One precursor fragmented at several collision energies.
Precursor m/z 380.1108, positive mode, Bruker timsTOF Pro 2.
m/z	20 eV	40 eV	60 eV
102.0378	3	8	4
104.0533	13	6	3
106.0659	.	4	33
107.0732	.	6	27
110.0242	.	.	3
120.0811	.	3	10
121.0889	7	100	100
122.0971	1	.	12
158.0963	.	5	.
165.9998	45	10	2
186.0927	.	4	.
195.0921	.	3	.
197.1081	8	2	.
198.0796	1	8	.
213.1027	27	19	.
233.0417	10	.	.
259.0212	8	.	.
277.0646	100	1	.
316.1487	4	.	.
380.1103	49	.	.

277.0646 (C13H13N2O3S+) dominates at low energy and 121.0889 (C8H11N+) at high energy.
ADDUCT	[M+H]+
FRAGMENTS	277.0646 C13H13N2O3S+, 213.1027 C13H13N2O+, 165.9998 C4H8NO2S2+, 122.0971 C8H12N+, 121.0889 C8H11N+, 107.0732 C7H9N+, 106.0659 C7H8N+, 104.0533 C4H10NS+
FORMULA	C17H21N3O3S2
SMILES	Cc1cccc(NC(=O)c2cc(S(=O)(=O)N3CCSCC3)c[nH]2)c1C
NAME	N-(2,3-dimethylphenyl)-4-(thiomorpholine-4-sulfonyl)-1H-pyrrole-2-carboxamide
